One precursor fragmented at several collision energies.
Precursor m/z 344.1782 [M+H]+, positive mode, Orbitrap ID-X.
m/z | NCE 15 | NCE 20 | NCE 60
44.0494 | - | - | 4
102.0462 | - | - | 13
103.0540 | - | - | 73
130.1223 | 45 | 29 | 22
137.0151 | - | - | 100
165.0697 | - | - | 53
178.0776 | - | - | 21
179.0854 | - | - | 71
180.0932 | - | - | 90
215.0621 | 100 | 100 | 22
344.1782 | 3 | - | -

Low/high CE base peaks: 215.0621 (C14H12Cl+) / 137.0151 (C8H6Cl+).
Q: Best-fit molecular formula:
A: C21H26ClNO
Q: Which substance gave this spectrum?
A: clemastine
Q: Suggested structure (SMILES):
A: CN1CCCC1CCOC(C)(c1ccccc1)c1ccc(Cl)cc1
